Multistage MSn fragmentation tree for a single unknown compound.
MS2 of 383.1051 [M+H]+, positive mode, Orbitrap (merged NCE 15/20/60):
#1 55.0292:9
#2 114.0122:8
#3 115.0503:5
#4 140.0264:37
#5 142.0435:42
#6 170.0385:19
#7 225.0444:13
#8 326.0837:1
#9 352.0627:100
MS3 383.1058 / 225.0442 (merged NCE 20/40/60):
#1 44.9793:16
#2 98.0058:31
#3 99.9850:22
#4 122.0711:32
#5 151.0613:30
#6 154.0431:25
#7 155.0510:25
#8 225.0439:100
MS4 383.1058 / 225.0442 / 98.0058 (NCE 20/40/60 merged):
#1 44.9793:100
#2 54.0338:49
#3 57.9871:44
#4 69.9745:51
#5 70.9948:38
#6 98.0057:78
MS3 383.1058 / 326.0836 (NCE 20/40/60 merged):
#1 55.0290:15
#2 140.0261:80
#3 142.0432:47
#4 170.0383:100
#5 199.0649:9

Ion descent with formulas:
C15H20ClN6O2S+, minus C7H11ClN2 gives C8H9N4O2S+
C15H20ClN6O2S+, minus C2H3NO gives C13H17ClN5OS+
Based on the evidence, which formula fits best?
C15H19ClN6O2S
Structure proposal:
CCn1c(CNc2cccc(Cl)c2)nnc1SCC(=O)NC(=O)NC
